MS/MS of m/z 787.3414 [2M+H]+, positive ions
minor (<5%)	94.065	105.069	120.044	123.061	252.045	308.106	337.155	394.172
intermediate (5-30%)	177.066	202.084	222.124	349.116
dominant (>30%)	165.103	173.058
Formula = C20H22F3N3O2
Fragments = 222.124 C11H16N3O2+; 177.066 C9H9N2O2+; 165.103 C9H13N2O+
Groups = amide; secondary amine; benzene ring; trifluoromethyl
Smiles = CCNC(=O)c1cccc(NC(=O)CNC(c2ccc(C)cc2)C(F)(F)F)c1
Instrument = Bruker timsTOF Pro 2
Collision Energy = 60 eV
Ccs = 280.3
